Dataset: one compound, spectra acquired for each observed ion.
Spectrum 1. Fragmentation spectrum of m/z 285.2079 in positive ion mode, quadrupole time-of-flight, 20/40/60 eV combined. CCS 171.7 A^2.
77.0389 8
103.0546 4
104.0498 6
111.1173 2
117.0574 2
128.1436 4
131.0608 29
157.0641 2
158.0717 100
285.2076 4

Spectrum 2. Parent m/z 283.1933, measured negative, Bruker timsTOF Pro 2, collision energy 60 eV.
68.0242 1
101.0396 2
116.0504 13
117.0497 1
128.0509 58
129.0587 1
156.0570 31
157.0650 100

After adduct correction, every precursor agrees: 284.2006 from 285.2079 as [M+H]+, 284.2006 from 283.1933 as [M-H]-.
Formula	C17H24N4
Fragments	from the [M+H]+ precursor, 158.0717 C9H8N3+, 128.1436 C8H18N+, 104.0498 C7H6N+, 103.0546 C8H7+, 77.0389 C6H5+
Smiles	c1(C(NC2CCCCCCC2)c2nnc[nH]2)ccccc1
